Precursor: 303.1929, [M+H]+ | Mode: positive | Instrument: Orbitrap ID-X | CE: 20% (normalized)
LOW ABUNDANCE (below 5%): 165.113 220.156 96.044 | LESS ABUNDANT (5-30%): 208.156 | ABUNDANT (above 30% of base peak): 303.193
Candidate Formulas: C15H22N6O (+0.4 ppm), C20H24F2 (+3.4 ppm), C12H23FN6O2 (-3.4 ppm), C10H22F4N6 (+4.7 ppm); 9 CHNOPSFCl formulas within 5 ppm
Formula: C15H22N6O
Fragments: 208.156 C10H18N5+
Smiles: c1cc(N2CCN(Cc3cnoc3C)CC2)nc(NCC)n1
